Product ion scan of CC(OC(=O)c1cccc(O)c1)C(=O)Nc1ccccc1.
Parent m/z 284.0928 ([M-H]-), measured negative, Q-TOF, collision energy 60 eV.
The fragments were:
strong (>30%): 93.035 [C6H5O-]
medium (5-30%): 92.027 [C6H4O-] 92.051 [C6H6N-]
weak (<5%): 137.024 [C7H5O3-] 137.028
Collision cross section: 170.6
